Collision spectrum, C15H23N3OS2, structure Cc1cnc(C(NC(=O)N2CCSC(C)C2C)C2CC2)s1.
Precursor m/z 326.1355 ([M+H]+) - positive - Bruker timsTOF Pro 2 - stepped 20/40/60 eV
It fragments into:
73.011 3 = C3H5S+, 87.026 4 = C4H7S+, 112.022 7 = C5H6NS+, 115.058 3 = C6H11S+, 118.066 2, 119.073 2, 132.085 12 = C6H14NS+, 136.023 3 = C7H6NS+, 137.030 28 = C7H7NS+, 150.038 30 = C8H8NS+, 152.054 100 = C8H10NS+, 154.050 5, 195.060 39 = C9H11N2OS+, 197.056 2, 326.137 3 = C15H24N3OS2+
